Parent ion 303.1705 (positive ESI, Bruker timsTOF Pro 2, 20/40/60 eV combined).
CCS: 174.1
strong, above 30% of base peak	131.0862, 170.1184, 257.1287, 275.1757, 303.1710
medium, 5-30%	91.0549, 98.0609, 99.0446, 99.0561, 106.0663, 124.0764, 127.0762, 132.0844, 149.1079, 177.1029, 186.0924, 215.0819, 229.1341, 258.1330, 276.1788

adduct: [M+H]+
formula: C17H22N2O3
smiles: CCOC1CC(C(=O)N2CCNC(=O)C2c2ccccc2)C1
